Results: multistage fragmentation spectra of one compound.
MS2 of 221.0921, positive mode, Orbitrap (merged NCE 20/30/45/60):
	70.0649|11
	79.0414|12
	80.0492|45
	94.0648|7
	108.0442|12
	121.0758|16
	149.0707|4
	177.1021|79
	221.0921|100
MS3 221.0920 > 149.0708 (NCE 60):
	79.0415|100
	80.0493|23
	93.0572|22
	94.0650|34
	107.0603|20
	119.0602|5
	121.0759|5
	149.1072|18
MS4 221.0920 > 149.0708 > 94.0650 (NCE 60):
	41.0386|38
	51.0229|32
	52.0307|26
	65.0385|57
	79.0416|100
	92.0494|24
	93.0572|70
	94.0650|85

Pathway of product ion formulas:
C11H13N2O3+ -(C3H4O2)-> C8H9N2O+ -(C2HNO)-> C6H8N+
adduct	[M+H]+
formula	C11H12N2O3
smiles	O=C(O)C1CCCN1C(=O)c1ccncc1
name	1-(pyridine-4-carbonyl)pyrrolidine-2-carboxylic acid
